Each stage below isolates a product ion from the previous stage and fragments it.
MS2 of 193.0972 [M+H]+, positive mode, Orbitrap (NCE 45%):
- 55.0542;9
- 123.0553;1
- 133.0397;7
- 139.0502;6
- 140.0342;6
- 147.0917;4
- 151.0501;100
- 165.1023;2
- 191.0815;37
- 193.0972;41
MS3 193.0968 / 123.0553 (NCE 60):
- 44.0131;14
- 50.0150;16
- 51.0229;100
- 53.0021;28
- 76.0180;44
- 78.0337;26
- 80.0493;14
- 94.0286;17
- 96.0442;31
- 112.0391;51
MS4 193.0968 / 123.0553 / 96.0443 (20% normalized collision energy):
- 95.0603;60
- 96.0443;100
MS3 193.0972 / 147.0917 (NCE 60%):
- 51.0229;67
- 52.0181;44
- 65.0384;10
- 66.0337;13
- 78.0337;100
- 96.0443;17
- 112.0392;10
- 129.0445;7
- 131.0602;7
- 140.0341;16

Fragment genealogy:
C10H13N2O2+, minus C4H6O gives C6H7N2O+, minus CHN gives C5H6NO+
C10H13N2O2+, minus CH2O2 gives C9H11N2+
Candidate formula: C10H12N2O2
2D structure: O=C(O)c1ccc(N2CCCC2)nc1
